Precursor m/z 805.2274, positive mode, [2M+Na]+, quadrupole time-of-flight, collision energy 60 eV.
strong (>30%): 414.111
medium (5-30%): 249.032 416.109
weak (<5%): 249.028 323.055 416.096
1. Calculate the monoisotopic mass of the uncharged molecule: 391.1202
2. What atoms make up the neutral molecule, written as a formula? C18H21N3O5S
3. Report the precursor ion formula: C36H42N6NaO10S2+
